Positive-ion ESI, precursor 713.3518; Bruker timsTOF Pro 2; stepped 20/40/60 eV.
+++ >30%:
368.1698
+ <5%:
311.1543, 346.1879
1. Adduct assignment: [2M+Na]+
2. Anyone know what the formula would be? C17H23N5O3
